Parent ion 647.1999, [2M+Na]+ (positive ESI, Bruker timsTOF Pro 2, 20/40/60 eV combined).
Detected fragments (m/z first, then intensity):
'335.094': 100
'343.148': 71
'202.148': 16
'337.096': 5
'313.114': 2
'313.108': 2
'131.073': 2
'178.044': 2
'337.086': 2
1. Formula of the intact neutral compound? C16H16N4OS
2. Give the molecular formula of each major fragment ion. 335.094 C16H16N4NaOS+
3. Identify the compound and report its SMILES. CN(Cc1nc(-c2cnn(C)c2)cs1)C(=O)c1ccccc1
